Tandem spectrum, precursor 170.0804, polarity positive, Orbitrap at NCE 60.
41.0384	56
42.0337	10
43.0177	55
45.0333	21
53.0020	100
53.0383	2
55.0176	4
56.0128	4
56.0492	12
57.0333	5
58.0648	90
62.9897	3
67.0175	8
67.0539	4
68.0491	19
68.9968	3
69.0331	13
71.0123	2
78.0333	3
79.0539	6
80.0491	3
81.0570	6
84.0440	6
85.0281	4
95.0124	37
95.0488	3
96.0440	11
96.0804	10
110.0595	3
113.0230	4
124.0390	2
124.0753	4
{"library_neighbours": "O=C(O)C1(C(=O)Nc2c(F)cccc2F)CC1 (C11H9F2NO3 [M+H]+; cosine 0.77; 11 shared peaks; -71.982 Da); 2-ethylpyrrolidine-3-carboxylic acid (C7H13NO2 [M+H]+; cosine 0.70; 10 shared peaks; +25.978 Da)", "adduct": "[M+H]+", "neutral_mass": "169.0739", "formula": "C8H11NO3", "fragments": "95.0124 C5H3O2+; 69.0331 C4H5O+; 68.0491 C4H6N+; 58.0648 C3H8N+; 53.0020 C3HO+; 45.0333 C2H5O+; 43.0177 C2H3O+; 41.0384 C3H5+", "smiles": "O=C(O)C1(C(=O)NC2CC2)CC1"}
